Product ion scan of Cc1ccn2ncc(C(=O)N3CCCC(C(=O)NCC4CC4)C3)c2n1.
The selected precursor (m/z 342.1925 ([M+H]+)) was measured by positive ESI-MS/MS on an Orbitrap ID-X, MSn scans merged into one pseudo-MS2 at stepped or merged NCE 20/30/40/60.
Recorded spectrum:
strong (>30%): 160.0504 [C8H6N3O+] 178.0610
medium (5-30%): 78.0338 [C5H4N+] 105.0447 [C6H5N2+] 209.1285 [C11H17N2O2+] 342.1920 [C18H24N5O2+]
weak (<5%): 51.0229 [C4H3+] 53.0386 [C4H5+] 66.0338 [C4H4N+] 122.0712 132.0556 [C7H6N3+] 150.0661 165.1386 [C10H17N2+] 271.1189 [C14H15N4O2+]
